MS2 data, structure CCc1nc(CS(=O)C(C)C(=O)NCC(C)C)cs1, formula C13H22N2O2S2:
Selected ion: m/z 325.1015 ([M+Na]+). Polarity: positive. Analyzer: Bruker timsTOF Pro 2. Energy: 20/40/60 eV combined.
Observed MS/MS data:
95.0347|0.040[C3H6NNaO+] 109.0510|0.049 136.0745|0.059[C6H11NNaO+] 150.0898|0.251[C7H13NNaO+] 151.0972|0.401[C7H14NNaO+] 198.0024|0.163[C6H9NNaOS2+] 199.0641|1.000[C7H14NNaO2S+] 201.0596|0.055 325.1012|0.544[C13H22N2NaO2S2+]
Ion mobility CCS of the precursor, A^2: 176.3
